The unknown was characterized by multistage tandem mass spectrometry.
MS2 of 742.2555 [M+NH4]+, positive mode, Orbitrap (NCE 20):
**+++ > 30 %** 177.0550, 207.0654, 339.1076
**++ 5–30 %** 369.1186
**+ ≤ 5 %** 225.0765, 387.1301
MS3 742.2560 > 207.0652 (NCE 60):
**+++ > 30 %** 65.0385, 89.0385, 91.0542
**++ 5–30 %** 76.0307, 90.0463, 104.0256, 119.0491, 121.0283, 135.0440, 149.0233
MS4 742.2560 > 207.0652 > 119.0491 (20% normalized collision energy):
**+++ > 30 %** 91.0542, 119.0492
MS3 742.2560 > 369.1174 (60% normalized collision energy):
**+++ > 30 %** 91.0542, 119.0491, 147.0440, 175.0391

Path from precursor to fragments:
C33H44NO18+ -(C22H33NO14)-> C11H11O4+ -(C3H4O3)-> C8H7O+
C33H44NO18+ -(C16H23NO9)-> C17H21O9+
FORMULA	C33H40O18
CLASS	Cinnamic acids and derivatives / Hydroxycinnamic acids and derivatives
SMILES	COc1cc(C=CC(=O)OC2C(OC(=O)C=Cc3cc(OC)c(O)c(OC)c3)OC(COC3OC(CO)C(O)C(O)C3O)C(O)C2O)ccc1O
NAME	1-Sinapoyl-2-feruloylgentiobiose
